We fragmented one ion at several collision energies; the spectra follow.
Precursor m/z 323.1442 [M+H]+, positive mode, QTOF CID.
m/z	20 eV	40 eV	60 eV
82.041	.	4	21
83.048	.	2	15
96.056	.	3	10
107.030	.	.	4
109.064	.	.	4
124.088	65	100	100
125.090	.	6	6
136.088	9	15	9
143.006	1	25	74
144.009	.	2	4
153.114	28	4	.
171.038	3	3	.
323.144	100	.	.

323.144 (C16H21ClFN4+) is most intense at low collision energy but is overtaken by 124.088 (C6H10N3+) at high collision energy.
{"fragments": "153.114 C7H13N4+, 143.006 C7H5ClF+, 136.088 C7H10N3+, 124.088 C6H10N3+, 96.056 C4H6N3+, 83.048 C3H5N3+, 82.041 C3H4N3+", "formula": "C16H20ClFN4", "smiles": "CCC(NCc1nnc2n1CCCC2)c1cccc(Cl)c1F"}
